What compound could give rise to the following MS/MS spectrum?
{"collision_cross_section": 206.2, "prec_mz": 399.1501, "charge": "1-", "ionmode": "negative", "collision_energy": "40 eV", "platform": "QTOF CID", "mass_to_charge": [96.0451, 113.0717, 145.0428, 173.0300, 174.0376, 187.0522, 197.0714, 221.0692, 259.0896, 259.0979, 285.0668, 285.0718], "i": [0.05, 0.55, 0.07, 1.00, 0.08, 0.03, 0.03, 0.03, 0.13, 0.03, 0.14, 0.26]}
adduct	[M-H]-
formula	C20H24N4O3S
name	(2S)-1-{2-[2-(morpholin-4-yl)-4-phenyl-1,3-thiazol-5-yl]acetyl}pyrrolidine-2-carboxamide
smiles	C1CCC(C(N)=O)N1C(=O)Cc1sc(N2CCOCC2)nc1-c1ccccc1
